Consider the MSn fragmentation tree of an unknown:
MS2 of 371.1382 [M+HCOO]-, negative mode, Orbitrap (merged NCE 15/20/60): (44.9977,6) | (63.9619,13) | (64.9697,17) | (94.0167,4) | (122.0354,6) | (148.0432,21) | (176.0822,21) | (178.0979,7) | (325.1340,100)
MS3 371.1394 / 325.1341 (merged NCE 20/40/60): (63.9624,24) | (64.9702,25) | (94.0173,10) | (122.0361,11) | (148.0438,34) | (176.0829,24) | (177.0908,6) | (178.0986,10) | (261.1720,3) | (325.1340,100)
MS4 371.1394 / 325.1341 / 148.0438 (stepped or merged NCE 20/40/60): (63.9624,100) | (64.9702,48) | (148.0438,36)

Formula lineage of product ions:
C15H23N4O5S-, minus CH2O2 gives C14H21N4O3S-, minus C9H11N3O gives C5H10NO2S-
formula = C14H22N4O3S
smiles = O=C(c1cn[nH]c1)N1CCC(S(=O)(=O)N2CCCCC2)CC1
